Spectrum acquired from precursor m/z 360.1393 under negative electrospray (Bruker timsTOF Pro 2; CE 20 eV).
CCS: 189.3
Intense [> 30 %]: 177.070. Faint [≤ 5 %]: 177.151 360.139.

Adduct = [M-H]-
Neutral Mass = 361.1460
Candidate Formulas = C18H23N3O3S (+1.6 ppm), C15H27N3O3S2 (-7.8 ppm), C14H19N9OS (+9.0 ppm); 78 CHNOPSFCl formulas within 10 ppm
Formula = C18H23N3O3S
Smiles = NS(=O)(=O)CC1CCN(C(=O)NCc2ccc3ccccc3c2)CC1
